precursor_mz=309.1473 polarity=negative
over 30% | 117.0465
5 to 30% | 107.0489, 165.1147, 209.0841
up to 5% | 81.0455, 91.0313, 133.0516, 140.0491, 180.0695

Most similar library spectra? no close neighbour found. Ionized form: [M-H]-. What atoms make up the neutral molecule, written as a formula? C16H18N6O. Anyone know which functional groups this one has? amide; tertiary amine; benzene ring; piperazine; imidazole; pyrazole. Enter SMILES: CN1CCN(C(=O)c2n[nH]c3ccccc23)CC1c1ncc[nH]1. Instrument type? Bruker timsTOF Pro 2. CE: 40 eV. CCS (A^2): 172.0.
